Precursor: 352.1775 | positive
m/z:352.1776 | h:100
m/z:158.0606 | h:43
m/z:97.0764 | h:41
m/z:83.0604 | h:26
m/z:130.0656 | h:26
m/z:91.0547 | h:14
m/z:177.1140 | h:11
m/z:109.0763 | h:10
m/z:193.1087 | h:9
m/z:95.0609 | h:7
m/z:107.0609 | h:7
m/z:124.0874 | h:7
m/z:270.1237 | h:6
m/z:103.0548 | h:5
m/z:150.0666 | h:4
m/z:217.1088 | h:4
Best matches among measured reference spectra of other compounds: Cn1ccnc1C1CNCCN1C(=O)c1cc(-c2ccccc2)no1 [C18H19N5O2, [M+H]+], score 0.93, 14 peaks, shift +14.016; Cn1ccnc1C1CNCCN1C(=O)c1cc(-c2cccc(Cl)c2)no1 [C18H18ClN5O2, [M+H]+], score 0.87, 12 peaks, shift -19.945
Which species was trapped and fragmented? [M+H]+
Suggest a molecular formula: C19H21N5O2
Key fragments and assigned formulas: 193.1087 C9H13N4O+; 177.1140 C9H13N4+; 158.0606 C10H8NO+; 130.0656 C9H8N+; 109.0763 C6H9N2+; 97.0764 C5H9N2+; 91.0547 C7H7+; 83.0604 C4H7N2+
Q: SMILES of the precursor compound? Cc1ccc(-c2cc(C(=O)N3CCNCC3c3nccn3C)on2)cc1
Instrument: Bruker timsTOF Pro 2
Which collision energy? stepped 20/40/60 eV
Collision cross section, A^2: 192.9
